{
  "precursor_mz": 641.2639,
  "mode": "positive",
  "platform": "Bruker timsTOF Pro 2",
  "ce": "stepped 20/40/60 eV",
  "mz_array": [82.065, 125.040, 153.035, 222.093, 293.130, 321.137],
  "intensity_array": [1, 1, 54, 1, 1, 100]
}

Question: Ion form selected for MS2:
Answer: [2M+H]+
Question: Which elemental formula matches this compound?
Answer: C15H17FN4O3
Question: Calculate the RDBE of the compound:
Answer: 9
Question: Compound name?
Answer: 1-(4-fluoro-3-methoxybenzoyl)-3-[(1H-1,2,3-triazol-1-yl)methyl]pyrrolidin-3-ol
Question: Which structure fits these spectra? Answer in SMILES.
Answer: COc1cc(C(=O)N2CCC(O)(Cn3ccnn3)C2)ccc1F
